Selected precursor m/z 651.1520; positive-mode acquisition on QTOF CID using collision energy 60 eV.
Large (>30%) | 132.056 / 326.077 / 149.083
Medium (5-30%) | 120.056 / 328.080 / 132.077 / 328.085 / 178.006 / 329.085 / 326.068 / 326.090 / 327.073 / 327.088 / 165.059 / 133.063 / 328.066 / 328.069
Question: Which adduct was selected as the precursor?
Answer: [2M+H]+
Question: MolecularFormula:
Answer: C16H12ClN5O
Question: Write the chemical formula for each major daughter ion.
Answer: 178.006 C9H5ClNO+, 149.083 C7H9N4+, 132.056 C7H6N3+, 120.056 C6H6N3+
Question: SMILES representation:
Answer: c1(C(=O)NCc2nnc3ccccn23)[nH]c2ccccc2c1Cl
